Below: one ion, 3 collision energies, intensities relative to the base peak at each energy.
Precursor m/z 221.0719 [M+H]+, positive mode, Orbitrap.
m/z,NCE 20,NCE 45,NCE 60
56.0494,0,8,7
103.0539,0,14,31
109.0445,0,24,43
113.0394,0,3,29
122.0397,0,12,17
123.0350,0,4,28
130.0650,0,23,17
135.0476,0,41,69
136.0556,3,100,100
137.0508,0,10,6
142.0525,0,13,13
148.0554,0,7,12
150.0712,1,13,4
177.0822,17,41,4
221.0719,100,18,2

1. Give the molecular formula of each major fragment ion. 177.0822 C10H10FN2+, 142.0525 C9H6N2+, 109.0445 C7H6F+
2. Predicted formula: C11H9FN2O2
3. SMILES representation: Cc1c(C(=O)O)cnn1-c1ccccc1F
